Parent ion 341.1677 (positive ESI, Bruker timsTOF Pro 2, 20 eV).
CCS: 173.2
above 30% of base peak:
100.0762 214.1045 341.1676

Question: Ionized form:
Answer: [M+H]+
Question: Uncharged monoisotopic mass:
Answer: 340.1598
Question: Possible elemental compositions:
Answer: C17H22F2N2O3 (+1.7 ppm), C22H25ClO (+3.0 ppm), C10H25N6O5P (-5.8 ppm), C11H25ClN6O4 (-6.3 ppm), C10H25FN8S2 (-6.9 ppm); 45 CHNOPSFCl formulas within 10 ppm
Question: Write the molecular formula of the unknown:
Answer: C17H22F2N2O3
Question: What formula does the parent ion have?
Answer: C17H23F2N2O3+
Question: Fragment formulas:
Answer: 214.1045 C11H14F2NO+, 100.0762 C5H10NO+
Question: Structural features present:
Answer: amide; secondary amine; benzene ring; piperidine; morpholine; aryl fluoride
Question: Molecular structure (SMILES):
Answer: CC1OCCNC1C(=O)N1CCC(Oc2ccc(F)cc2F)CC1
Question: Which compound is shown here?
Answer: (2R,3S)-3-[4-(2,4-difluorophenoxy)piperidine-1-carbonyl]-2-methylmorpholine
